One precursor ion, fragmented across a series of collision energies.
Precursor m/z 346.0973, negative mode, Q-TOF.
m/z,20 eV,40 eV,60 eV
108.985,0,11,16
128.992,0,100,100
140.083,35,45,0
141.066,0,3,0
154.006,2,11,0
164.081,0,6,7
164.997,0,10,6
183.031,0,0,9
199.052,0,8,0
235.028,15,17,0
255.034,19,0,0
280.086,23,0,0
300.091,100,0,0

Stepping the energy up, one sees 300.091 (C13H16ClFN3O2-) lose its lead to 128.992 (C6H3ClF-).
Q: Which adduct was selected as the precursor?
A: [M+HCOO]-
Q: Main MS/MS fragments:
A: 300.091 C13H16ClFN3O2-, 280.086 C13H15ClN3O2-, 235.028 C11H8ClN2O2-, 140.083 C6H10N3O-, 128.992 C6H3ClF-, 108.985 C6H2Cl-
Q: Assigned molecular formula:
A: C13H17ClFN3O2
Q: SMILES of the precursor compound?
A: CC(NC(=O)NCc1ccc(Cl)cc1F)C(=O)N(C)C
